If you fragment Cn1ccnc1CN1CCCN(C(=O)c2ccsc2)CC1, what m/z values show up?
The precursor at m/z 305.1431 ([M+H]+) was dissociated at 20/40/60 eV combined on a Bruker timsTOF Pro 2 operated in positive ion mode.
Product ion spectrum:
Big peaks, > 30 % | 95.061 [C5H7N2+],305.143 [C15H21N4OS+],180.048 [C9H10NOS+],110.990 [C5H3OS+]
Mid-size peaks, 5–30 % | 223.090 [C11H15N2OS+],168.048 [C8H10NOS+]
Small peaks, ≤ 5 % | 82.995 [C4H3S+]
